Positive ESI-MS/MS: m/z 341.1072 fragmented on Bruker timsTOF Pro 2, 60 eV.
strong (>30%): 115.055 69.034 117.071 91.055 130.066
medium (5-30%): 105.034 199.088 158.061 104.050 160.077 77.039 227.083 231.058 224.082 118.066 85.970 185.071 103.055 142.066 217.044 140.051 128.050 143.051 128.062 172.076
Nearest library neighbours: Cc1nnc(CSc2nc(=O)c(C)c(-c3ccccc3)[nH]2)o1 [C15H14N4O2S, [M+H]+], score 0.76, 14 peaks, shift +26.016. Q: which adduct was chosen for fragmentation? [M+H]+. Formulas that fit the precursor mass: C17H16N4O2S (+1.5 ppm), C11H19Cl2FN6O (+5.2 ppm), C10H16F3N6O2P (-7.4 ppm), C12H14F2N8S (-9.1 ppm); 90 CHNOPSFCl formulas within 10 ppm. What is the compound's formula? C17H16N4O2S. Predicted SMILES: Cc1c(-c2ccccc2)[nH]c(SCc2nnc(C3CC3)o2)nc1=O.
